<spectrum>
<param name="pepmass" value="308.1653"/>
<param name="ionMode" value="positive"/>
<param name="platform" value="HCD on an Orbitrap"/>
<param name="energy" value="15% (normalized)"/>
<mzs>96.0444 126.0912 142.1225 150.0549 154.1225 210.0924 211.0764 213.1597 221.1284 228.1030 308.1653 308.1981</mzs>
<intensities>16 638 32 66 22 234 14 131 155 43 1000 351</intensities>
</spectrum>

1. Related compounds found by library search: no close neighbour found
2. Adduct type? [M+H]+
3. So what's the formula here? C17H22FNO3
